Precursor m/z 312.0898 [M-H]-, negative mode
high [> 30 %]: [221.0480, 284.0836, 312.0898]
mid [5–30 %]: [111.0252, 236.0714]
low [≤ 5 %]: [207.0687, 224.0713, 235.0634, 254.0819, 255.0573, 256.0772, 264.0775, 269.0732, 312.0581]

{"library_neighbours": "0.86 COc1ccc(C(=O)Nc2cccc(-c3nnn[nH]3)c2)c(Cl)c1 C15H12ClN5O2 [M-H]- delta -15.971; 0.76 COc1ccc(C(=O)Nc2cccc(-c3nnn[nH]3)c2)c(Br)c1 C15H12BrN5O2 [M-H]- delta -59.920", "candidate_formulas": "C15H12FN5O2 (-1.4 ppm), C18H19NS2 (+3.8 ppm), C10H21ClN3O4P (+4.0 ppm); 24 CHNOPSFCl formulas within 5 ppm", "formula": "C15H12FN5O2", "fragments": "224.0713 C14H10NO2-, 111.0252 C6H4FO-", "smiles": "COc1ccc(C(=O)Nc2cccc(-c3nn[nH]n3)c2)c(F)c1", "instrument": "Orbitrap ID-X", "collision_energy": "20% (normalized)"}
